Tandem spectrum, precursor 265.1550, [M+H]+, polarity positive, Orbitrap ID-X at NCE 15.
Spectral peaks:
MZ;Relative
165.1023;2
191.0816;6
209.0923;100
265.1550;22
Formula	C14H20N2O3
Precursor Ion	C14H21N2O3+
Fragments	209.0923 C10H13N2O3+; 191.0816 C10H11N2O2+
Groups	alcohol, carbamate, pyridine
Smiles	CC(C)(C)OC(=O)N1CCc2nc(CO)ccc2C1
